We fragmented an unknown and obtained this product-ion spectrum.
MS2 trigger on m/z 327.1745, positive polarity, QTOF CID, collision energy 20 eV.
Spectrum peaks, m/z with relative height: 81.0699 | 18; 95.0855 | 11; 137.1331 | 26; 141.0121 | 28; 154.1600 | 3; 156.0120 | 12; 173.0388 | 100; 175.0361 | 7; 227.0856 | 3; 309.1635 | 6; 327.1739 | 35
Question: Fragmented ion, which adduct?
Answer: [M+H]+
Question: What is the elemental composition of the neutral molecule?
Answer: C16H26N2O3S
Question: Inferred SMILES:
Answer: COCc1nc(C(=O)NC(C(C)C)C2(CO)CCCC2)cs1
Question: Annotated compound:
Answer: N-{1-[1-(hydroxymethyl)cyclopentyl]-2-methylpropyl}-2-(methoxymethyl)-1,3-thiazole-4-carboxamide
